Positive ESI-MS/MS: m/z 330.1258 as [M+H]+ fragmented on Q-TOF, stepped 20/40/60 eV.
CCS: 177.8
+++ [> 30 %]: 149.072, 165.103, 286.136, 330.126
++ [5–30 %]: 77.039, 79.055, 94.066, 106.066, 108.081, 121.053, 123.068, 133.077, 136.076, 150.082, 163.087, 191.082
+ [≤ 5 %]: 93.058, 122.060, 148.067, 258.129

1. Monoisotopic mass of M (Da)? 329.1176
2. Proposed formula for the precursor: C17H17FN3O3+
3. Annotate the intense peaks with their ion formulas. 286.136 C16H17FN3O+; 123.068 C7H9NO+; 94.066 C6H8N+
4. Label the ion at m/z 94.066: C6H8N+
5. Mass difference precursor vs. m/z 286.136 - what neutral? CO2
6. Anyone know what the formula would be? C17H16FN3O3
7. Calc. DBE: 11
8. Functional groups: methoxy; benzene ring; pyridine; aryl fluoride
9. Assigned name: 5-(4-fluorophenyl)-3-[(4-methoxy-3,5-dimethylpyridin-2-yl)methyl]-2,3-dihydro-1,3,4-oxadiazol-2-one
10. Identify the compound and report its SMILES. COc1c(C)cnc(Cn2nc(-c3ccc(F)cc3)oc2=O)c1C
